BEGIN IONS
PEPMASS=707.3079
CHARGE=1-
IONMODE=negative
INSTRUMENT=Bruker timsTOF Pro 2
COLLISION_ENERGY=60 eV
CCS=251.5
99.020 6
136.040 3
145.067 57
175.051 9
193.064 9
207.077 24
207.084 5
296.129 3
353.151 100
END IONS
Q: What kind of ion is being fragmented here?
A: [2M-H]-
Q: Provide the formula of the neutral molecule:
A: C20H22N2O4
Q: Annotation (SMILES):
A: COc1ccccc1C(=O)NCC(=O)NC1CCCc2c(O)cccc21
